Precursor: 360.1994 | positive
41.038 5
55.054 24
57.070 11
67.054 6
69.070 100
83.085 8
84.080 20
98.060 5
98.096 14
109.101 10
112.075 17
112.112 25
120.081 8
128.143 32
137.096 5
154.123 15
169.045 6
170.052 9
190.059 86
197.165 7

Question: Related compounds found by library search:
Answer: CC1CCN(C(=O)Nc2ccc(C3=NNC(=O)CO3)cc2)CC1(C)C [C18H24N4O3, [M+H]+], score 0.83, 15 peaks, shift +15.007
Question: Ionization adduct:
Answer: [M+H]+
Question: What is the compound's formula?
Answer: C16H24F3N5O
Question: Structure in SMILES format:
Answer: CC1(C)CCCN(C(=O)NCCNc2nccc(C(F)(F)F)n2)CC1
Question: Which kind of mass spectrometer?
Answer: Orbitrap ID-X
Question: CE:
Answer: NCE 60%
